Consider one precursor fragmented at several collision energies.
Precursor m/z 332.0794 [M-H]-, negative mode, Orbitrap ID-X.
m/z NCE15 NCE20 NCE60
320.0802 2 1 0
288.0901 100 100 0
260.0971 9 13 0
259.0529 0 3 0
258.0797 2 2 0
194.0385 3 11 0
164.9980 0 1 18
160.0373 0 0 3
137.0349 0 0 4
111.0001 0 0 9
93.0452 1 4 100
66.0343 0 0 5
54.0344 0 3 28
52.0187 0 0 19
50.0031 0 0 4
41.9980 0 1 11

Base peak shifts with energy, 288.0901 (C15H15ClN3O-) first, then 93.0452 (C5H5N2-) at the top of the ramp.
formula	C16H16ClN3O3
smiles	CCC(NC(=O)c1ccnc(C)n1)(C(=O)O)c1ccc(Cl)cc1
